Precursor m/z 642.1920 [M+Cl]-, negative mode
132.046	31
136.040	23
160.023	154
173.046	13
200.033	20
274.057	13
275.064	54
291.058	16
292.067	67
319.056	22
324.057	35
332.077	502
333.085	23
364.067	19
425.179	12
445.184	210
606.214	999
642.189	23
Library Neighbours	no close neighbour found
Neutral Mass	607.2229
Formula	C32H32F3N5O2S
Smiles	CCN1CCN(Cc2ccc(NC(=O)c3ccc(C)c(NC(=O)c4cncc(-c5cccs5)c4)c3)cc2C(F)(F)F)CC1
Name	ALW-II-41-27
Instrument	Orbitrap ID-X
Collision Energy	stepped or merged NCE 15/20/60
